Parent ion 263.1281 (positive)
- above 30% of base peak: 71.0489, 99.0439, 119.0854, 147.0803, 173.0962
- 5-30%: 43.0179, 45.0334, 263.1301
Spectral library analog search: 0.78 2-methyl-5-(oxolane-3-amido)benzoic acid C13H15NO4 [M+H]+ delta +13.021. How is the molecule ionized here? [M+H-H2O]+. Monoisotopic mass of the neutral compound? 280.1311. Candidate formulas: C15H20O5 (+1.1 ppm), C13H22F2O2S (+1.9 ppm), C16H24S2 (-2.0 ppm); 12 CHNOPSFCl formulas within 5 ppm. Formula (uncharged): C15H20O5. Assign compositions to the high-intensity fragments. 173.0962 C12H13O+; 147.0803 C10H11O+; 119.0854 C9H11+; 99.0439 C5H7O2+; 71.0489 C4H7O+; 45.0334 C2H5O+; 43.0179 C2H3O+. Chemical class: Lipids and lipid-like molecules > Prenol lipids > Sesquiterpenoids. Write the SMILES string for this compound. C=C(CO)C12OC1C1(C)C(=CC2=O)C(O)C(O)CC1C. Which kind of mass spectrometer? Orbitrap ID-X. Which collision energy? NCE 20%.
